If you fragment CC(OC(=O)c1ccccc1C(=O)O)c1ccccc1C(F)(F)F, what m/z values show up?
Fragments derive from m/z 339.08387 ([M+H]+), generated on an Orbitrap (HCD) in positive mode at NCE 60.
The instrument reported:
65.03822  19; 121.02791  15; 133.04427  11; 149.02286  100; 153.05039  7
